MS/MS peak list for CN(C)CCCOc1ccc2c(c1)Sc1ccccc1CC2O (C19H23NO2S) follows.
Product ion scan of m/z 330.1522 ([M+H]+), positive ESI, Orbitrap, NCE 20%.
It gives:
58.0652	8
86.0965	20
312.1419	34
330.1521	100
